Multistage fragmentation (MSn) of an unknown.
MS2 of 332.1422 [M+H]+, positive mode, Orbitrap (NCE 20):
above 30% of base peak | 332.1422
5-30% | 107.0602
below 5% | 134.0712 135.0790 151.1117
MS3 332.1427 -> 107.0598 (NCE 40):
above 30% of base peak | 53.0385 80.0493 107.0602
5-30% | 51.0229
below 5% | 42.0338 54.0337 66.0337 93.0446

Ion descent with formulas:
C17H22N3O2S+ -(C11H15NO2S)-> C6H7N2+
Question: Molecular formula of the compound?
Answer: C17H21N3O2S
Question: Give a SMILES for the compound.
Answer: Cc1cc(C)c(C)c(S(=O)(=O)N2CCc3ncncc3C2)c1C
